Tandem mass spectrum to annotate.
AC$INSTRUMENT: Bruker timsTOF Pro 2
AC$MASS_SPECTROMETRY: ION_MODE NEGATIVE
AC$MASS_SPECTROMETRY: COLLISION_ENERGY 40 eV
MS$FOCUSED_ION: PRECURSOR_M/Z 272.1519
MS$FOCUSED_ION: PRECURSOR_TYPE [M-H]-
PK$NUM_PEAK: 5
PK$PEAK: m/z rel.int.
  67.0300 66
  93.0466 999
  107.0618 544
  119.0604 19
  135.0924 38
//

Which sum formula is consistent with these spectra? C14H19N5O
Which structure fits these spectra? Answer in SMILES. Cc1ncc(C(=O)NC(C)c2cn[nH]c2)c(C(C)C)n1
